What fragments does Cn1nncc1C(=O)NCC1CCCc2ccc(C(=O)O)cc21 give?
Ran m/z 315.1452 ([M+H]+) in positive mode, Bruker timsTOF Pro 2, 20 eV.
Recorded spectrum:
Moderate (5-30%): 172.113 [C12H14N+], 200.108 [C13H14NO+], 213.139, 224.108, 241.134. Intense (>30%): 269.129, 297.135 [C16H17N4O2+], 315.146 [C16H19N4O3+].
CCS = 172.6
